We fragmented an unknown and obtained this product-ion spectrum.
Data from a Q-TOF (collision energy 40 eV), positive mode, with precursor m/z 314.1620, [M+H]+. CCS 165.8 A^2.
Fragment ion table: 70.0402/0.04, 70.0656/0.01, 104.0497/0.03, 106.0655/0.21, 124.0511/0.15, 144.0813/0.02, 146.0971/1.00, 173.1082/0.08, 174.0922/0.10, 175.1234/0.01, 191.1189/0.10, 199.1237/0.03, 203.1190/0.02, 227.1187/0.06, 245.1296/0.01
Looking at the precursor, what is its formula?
C16H20N5O2+
Note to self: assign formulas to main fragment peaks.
146.0971 C10H12N+, 124.0511 C5H6N3O+, 106.0655 C7H8N+
MolecularFormula:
C16H19N5O2
In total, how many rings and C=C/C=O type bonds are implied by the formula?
10
Assigned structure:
O=C(CCn1cncn1)NC1CCCN(c2ccccc2)C1=O
